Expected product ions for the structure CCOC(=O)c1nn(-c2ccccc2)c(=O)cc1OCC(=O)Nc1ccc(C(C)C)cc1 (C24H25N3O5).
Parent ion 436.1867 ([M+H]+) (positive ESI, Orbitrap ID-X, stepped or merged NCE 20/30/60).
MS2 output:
mz: [95.0489,105.0446,106.0649,134.0598,148.1119,187.0504,205.0610,233.0559,261.0869,362.1498,390.1449,436.1864]
relInt: [136,74,153,206,91,301,143,479,999,326,312,364]
assignment: [null,null,"C7H8N+","C8H8NO+","C10H14N+","C10H7N2O2+","C10H9N2O3+","C11H9N2O4+","C13H13N2O4+","C21H20N3O3+","C22H20N3O4+","C24H26N3O5+"]
